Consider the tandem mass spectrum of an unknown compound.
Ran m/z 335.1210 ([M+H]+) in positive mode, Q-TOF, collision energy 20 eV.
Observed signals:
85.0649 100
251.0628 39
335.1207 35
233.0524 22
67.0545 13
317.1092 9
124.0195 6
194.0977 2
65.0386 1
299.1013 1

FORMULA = C17H16F2N2O3
SMILES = O=C(Nc1cc(F)ccc1OCC1CCCO1)c1ccc(F)cn1
